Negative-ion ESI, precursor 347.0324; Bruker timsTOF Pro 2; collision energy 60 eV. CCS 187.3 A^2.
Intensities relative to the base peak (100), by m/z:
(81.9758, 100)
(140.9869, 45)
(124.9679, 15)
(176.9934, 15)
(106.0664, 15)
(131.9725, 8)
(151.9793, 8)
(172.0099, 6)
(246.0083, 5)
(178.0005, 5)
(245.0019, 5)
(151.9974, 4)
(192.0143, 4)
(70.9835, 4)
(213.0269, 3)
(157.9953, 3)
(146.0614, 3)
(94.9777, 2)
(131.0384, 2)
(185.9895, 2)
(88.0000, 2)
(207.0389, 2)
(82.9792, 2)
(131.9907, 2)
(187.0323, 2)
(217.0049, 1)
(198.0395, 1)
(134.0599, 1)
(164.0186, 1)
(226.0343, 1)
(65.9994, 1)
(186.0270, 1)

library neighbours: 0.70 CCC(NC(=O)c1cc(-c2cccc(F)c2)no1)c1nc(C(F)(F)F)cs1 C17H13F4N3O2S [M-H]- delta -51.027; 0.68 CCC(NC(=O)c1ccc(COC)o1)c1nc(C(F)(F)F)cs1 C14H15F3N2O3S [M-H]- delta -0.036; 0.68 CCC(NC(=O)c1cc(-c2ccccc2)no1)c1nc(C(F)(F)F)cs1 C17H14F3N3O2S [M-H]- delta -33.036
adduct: [M-H]-
candidate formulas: C13H11F3N2O4S (+1.5 ppm), C11H14ClN4O5P (+1.8 ppm), C11H17Cl2F2N2O2P (+6.9 ppm), C11H5FN8O5 (+8.6 ppm), C8H9F5N6O2S (-8.9 ppm); 137 CHNOPSFCl formulas within 10 ppm
formula: C13H11F3N2O4S
fragments: 245.0019 C11H5N2O3S-; 151.9793 C4HF3NS-; 131.9725 C4F2NS-; 106.0664 C7H8N-; 81.9758 C3NS-
smiles: CCC(NC(=O)c1cc(C(=O)O)co1)c1nc(C(F)(F)F)cs1
